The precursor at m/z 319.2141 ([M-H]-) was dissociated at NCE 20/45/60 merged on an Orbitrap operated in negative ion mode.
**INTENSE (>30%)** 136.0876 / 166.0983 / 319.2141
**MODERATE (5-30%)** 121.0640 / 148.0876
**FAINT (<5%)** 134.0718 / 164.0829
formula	C17H28N4O2
smiles	O=C(Cc1nc(C2CCOCC2)n[nH]1)NCCCC1CCCC1
